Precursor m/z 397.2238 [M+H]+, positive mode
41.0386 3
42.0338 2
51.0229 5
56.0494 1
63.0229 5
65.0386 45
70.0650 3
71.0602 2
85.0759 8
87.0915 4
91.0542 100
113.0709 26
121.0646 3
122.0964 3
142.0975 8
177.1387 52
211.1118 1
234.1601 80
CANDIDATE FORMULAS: C22H28N4O3 (+1.0 ppm), C16H29N8O2P (+3.6 ppm), C15H25FN10O2 (+4.9 ppm); 34 CHNOPSFCl formulas within 5 ppm
FORMULA: C22H28N4O3
PRECURSOR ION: C22H29N4O3+
FRAGMENTS: 234.1601 C13H20N3O+; 177.1387 C11H17N2+; 113.0709 C5H9N2O+; 91.0542 C7H7+; 65.0386 C5H5+
RDBE: 11
SMILES: COc1cccc(CNC(=O)N2CCN(C(=O)N(C)Cc3ccccc3)CC2)c1
INSTRUMENT: Orbitrap ID-X, MSn scans merged into one pseudo-MS2
COLLISION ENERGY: merged NCE 15/20/40/60
